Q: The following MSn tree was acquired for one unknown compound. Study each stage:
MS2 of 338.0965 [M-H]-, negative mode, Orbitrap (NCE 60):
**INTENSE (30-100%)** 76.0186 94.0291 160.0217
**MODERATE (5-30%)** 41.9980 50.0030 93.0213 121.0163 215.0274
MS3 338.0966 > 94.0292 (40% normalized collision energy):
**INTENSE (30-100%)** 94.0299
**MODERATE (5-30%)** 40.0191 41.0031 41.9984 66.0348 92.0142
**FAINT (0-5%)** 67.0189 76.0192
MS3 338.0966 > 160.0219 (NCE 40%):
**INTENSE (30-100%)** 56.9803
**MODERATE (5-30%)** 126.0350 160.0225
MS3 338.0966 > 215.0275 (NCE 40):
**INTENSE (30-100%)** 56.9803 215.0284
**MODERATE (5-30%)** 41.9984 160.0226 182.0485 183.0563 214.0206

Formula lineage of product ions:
C18H16N3O2S- -(C13H12N2OS)-> C5H4NO-
C18H16N3O2S- -(C9H10N2O2)-> C9H6NS-
C18H16N3O2S- -(C7H9NO)-> C11H7N2OS-
Formula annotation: C18H17N3O2S. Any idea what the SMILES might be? CCOc1ccc(C(=O)NCc2cncc(-c3cccs3)c2)cn1.
